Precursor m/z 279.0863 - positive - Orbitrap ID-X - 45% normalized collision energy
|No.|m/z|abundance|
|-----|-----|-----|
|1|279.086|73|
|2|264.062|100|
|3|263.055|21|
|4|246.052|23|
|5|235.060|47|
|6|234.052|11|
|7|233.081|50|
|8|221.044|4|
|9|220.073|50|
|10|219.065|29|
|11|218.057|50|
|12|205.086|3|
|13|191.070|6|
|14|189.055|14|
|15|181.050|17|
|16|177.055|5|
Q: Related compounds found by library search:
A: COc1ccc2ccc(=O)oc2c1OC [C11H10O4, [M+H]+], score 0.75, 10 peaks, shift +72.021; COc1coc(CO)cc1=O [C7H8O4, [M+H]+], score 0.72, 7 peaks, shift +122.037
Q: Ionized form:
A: [M+H]+
Q: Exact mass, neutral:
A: 278.0790
Q: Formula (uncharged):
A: C14H14O6
Q: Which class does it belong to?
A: Organoheterocyclic compounds > Benzopyrans > 1-benzopyrans
Q: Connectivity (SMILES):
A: COc1cc(OC)c2c(=O)cc(CCC(=O)O)oc2c1
Q: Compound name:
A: 3-(5,7-dimethoxy-4-oxochromen-2-yl)propanoic acid
